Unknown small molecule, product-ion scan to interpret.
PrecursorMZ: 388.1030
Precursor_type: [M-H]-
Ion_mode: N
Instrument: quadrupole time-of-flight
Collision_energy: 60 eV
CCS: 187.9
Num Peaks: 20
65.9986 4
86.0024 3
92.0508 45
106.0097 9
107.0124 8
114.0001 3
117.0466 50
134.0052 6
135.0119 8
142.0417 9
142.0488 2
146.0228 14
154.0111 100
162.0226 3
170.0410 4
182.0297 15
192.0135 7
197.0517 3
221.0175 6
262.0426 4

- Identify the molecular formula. C18H14F3N5O2
- In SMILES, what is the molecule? CN(CC(=O)Nc1ccc(F)c(F)c1F)C(=O)c1cnn(-c2ccccc2)n1
